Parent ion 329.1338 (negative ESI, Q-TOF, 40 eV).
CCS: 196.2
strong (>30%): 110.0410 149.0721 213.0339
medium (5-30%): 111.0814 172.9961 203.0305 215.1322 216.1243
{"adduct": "[M-H]-", "neutral_mass": "330.1413", "precursor_ion": "C15H22FN2O3S-", "fragments": "172.9961 C6H4FNO2S-; 111.0814 C7H11O-; 110.0410 C6H5FN-", "formula": "C15H23FN2O3S", "rdbe": "5", "groups": "alcohol, aniline nitrogen, sulfonamide, benzene ring, aryl fluoride", "smiles": "CNS(=O)(=O)c1ccc(NCC2(C)CCCCC2O)c(F)c1"}
